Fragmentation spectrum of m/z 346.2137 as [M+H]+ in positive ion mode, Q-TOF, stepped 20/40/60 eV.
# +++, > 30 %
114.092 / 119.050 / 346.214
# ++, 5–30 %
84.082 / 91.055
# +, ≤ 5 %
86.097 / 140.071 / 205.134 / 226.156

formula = C19H27N3O3
smiles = CCN1CCOC(C(=O)N2CCN(C(=O)c3ccc(C)cc3)CC2)C1
